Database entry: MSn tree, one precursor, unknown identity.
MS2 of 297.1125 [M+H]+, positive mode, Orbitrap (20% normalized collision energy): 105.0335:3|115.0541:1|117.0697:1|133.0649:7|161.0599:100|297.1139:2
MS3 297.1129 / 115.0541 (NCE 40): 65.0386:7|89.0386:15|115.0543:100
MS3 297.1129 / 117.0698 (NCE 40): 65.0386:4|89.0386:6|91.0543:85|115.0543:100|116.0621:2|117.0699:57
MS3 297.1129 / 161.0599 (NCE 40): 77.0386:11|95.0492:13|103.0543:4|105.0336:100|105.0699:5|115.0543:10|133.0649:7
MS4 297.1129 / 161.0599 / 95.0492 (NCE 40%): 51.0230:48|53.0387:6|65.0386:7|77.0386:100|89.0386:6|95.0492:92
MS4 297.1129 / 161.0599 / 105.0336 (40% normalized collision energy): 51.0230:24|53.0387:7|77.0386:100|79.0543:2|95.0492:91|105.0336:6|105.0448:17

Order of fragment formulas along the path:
C18H17O4+, minus C9H10O4 gives C9H7+
C18H17O4+, minus C9H8O4 gives C9H9+
C18H17O4+, minus C8H8O2 gives C10H9O2+, minus C4H2O gives C6H7O+
C18H17O4+, minus C8H8O2 gives C10H9O2+, minus C3H4O gives C7H5O+
formula: C18H16O4
name: Dalosirvat
smiles: O=C(CCC(=O)c1ccc2c(c1)OCCO2)c1ccccc1
